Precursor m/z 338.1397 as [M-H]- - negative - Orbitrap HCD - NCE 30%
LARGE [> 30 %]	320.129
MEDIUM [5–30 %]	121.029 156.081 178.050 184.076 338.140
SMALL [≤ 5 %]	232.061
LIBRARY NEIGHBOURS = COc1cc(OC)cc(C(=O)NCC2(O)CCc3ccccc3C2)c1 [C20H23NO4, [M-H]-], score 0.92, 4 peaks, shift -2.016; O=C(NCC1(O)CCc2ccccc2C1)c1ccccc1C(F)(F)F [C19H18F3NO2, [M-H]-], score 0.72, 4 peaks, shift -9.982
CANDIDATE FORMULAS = C20H21NO4 (-0.2 ppm), C10H19F2N7O4 (+0.9 ppm), C15H21F4NO3 (+3.6 ppm), C13H23F6NS (+4.2 ppm); 25 CHNOPSFCl formulas within 5 ppm
FORMULA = C20H21NO4
SMILES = c1cccc2c1CCC(O)(CNC(=O)c1ccc(C(=O)OC)cc1)C2
